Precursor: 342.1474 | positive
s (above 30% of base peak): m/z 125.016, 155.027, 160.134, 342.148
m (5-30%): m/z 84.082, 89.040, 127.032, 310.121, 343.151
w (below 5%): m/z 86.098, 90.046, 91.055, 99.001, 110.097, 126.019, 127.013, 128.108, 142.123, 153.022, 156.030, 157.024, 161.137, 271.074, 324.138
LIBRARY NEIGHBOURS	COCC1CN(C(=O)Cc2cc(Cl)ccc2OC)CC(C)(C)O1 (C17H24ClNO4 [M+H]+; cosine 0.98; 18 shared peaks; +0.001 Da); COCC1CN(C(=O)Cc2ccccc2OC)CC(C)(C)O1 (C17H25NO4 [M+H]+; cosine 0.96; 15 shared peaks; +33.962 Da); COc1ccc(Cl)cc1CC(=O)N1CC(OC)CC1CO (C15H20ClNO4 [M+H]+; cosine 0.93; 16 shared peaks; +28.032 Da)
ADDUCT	[M+H]+
CANDIDATE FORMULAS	C17H24ClNO4 (+2.2 ppm), C15H26ClF2NOS (+2.8 ppm), C23H19NO2 (-4.3 ppm), C13H22F3N3O2S (+4.8 ppm), C12H22ClF2N5O2 (-8.5 ppm); 54 CHNOPSFCl formulas within 10 ppm
FORMULA	C17H24ClNO4
FRAGMENTS	160.134 C8H18NO2+, 155.027 C8H8ClO+, 127.032 C7H8Cl+, 125.016 C7H6Cl+, 89.040 C7H5+
SMILES	COCC1CN(C(=O)Cc2c(Cl)cccc2OC)CC(C)(C)O1
NAME	2-(2-chloro-6-methoxyphenyl)-1-[6-(methoxymethyl)-2,2-dimethylmorpholin-4-yl]ethan-1-one
INSTRUMENT	Bruker timsTOF Pro 2
COLLISION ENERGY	20/40/60 eV combined
CCS	177.1
